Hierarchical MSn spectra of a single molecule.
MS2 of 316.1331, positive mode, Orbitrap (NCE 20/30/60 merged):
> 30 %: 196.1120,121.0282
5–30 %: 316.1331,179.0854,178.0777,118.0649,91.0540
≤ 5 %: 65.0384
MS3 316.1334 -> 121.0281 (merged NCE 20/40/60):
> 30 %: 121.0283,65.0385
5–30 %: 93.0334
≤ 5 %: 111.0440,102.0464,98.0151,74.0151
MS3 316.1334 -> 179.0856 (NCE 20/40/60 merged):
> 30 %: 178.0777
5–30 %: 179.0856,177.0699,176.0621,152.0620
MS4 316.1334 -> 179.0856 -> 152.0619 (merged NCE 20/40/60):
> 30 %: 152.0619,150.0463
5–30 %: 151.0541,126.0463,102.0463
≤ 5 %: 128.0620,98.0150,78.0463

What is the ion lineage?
C21H18NO2+ -(C14H13N)-> C7H5O2+
C21H18NO2+ -(C7H7NO2)-> C14H11+ -(C2H3)-> C12H8+
- How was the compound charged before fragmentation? [M+H]+
- Provide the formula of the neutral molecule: C21H17NO2
- Structure, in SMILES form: Oc1ccccc1C1=NC(c2ccccc2)C(c2ccccc2)O1
